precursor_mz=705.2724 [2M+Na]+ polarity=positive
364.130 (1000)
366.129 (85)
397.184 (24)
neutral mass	341.1409
formula	C15H23N3O4S
fragments	364.130 C15H23N3NaO4S+
instrument	Bruker timsTOF Pro 2
collision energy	20 eV
ccs	256.5
